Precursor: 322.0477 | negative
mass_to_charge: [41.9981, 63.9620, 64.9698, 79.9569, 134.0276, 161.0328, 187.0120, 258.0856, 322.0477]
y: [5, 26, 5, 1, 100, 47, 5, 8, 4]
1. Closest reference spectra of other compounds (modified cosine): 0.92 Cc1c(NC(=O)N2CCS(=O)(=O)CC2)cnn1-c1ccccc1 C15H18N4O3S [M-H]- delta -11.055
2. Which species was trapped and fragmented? [M-H]-
3. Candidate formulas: C11H12F3N3O3S (-0.5 ppm), C12H16F2NO3PS (-2.1 ppm), C6H13ClF3N7OS (+2.1 ppm), C14H14FN3OS2 (-3.9 ppm); 39 CHNOPSFCl formulas within 5 ppm
4. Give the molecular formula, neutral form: C11H12F3N3O3S
5. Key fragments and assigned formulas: 161.0328 C6H4F3N2-; 134.0276 C4H8NO2S-; 63.9620 O2S-
6. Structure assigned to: 1,1-dioxo-N-[6-(trifluoromethyl)pyridin-3-yl]-1lambda6-thiomorpholine-4-carboxamide
7. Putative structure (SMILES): c1(C(F)(F)F)ccc(NC(=O)N2CCS(=O)(=O)CC2)cn1
8. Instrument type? Orbitrap ID-X
9. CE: NCE 30%
